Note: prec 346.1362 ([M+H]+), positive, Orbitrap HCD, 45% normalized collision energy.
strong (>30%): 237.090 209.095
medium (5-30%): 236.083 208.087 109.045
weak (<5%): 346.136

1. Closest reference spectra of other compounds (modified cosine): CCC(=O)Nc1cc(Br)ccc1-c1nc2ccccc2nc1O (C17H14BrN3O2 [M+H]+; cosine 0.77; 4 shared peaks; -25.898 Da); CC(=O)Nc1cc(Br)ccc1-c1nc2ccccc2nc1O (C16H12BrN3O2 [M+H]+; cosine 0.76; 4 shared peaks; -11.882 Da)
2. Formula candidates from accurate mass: C12H27NO6S2 (+2.7 ppm), C21H16FN3O (+3.4 ppm), C10H24FN5O3S2 (-4.5 ppm), C11H14F3N9O (+4.6 ppm); 35 CHNOPSFCl formulas within 5 ppm
3. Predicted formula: C21H16FN3O
4. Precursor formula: C21H17FN3O+
5. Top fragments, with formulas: 237.090 C14H11N3O+; 236.083 C14H10N3O+; 208.087 C13H10N3+; 109.045 C7H6F+
6. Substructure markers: 109.045 = fluorobenzyl
7. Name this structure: LolCDE-IN-1
8. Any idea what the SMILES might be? Fc1ccc(COc2cccc(-c3[nH]ncc3-c3ccncc3)c2)cc1
